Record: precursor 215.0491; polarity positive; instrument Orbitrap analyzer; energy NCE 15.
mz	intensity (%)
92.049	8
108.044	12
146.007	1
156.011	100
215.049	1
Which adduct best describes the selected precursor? [M+H]+
Formula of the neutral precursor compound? C8H10N2O3S
Interpreted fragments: 156.011 C6H6NO2S+, 92.049 C6H6N+
Compound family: Benzene and substituted derivatives / Benzenesulfonamides
What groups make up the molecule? amide, aniline nitrogen, sulfonamide, benzene ring
SMILES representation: S(=O)(=O)(NC(C)=O)c1ccc(N)cc1
Molecule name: sulfacetamide
